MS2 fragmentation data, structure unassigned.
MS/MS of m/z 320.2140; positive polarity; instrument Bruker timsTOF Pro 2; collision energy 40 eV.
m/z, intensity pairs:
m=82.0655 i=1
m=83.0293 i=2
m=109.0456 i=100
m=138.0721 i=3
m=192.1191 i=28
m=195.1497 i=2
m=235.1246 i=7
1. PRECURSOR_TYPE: [M+H]+
2. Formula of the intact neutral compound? C18H26FN3O
3. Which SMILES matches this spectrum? O=C(NCCC1CC1)NC1CCN(Cc2ccccc2F)CC1
